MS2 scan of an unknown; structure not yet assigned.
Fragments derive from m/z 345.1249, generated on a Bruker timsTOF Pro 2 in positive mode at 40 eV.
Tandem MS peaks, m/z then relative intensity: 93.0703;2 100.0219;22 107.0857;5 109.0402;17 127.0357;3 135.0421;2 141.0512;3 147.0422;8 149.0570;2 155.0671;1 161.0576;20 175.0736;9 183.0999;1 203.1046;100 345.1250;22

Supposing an [M+H]+ ion, M works out to 345.1249 - 1.0073 = 344.1176 Da.
Even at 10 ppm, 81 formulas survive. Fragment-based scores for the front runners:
C11H17FN8O2S -0.9 ppm, 100%
C13H20F4N2O2S -1.6 ppm, 100%
C16H19F3N2OS +1.8 ppm, 100%
C14H16N8OS +2.5 ppm, 100%
C13H17F5N2O3 +4.9 ppm, 100%
Fragments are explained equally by C16H19F3N2OS and C14H16N8OS; identified formula C16H19F3N2OS (+1.8 ppm, RDBE 7).
Sub-formulas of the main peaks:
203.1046 C11H14F3+, loss of C5H6N2OS
175.0736 C9H10F3+, loss of C7H10N2OS
161.0576 C8H8F3+, loss of C8H12N2OS
147.0422 C7H6F3+, loss of C9H14N2OS
100.0219 C4H6NS+, loss of C12H14F3NO
Fragments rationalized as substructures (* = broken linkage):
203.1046 *C12CC3CC(C1)CC(C(F)(F)F)(C3)C2
100.0219 *c1csnc1C
The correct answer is 3-methyl-N-[3-(trifluoromethyl)adamantan-1-yl]-1,2-thiazole-4-carboxamide, C16H19F3N2OS, SMILES Cc1nscc1C(=O)NC12CC3CC(C1)CC(C(F)(F)F)(C3)C2.
